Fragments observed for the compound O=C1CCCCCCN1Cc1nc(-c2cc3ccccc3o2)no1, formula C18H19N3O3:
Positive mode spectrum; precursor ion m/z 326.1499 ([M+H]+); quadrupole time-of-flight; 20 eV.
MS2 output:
strong (>30%): 140.1075 168.1024
medium (5-30%): 112.1123
weak (<5%): 326.1498
Collision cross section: 177.2
